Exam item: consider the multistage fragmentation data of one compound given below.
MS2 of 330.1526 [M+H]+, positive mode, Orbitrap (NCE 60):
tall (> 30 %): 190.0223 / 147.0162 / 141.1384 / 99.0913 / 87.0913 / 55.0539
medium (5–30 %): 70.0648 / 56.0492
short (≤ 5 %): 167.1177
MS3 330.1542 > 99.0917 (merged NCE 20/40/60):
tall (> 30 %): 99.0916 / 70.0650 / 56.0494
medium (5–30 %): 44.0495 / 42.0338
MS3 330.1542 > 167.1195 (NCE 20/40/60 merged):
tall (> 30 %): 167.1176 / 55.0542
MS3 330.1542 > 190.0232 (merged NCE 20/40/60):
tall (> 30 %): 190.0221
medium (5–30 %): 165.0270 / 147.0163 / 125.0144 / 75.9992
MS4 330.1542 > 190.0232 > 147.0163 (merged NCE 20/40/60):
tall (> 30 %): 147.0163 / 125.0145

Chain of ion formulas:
C14H19F3N5O+ -(C9H8F3N3O)-> C5H11N2+
C14H19F3N5O+ -(C8H16N2)-> C6H3F3N3O+ -(CHNO)-> C5H2F3N2+
Formula	C14H18F3N5O
Smiles	O=C(Nc1cc(C(F)(F)F)ncn1)N1CCN(C2CCC2)CC1
Name	4-cyclobutyl-N-[6-(trifluoromethyl)pyrimidin-4-yl]piperazine-1-carboxamide
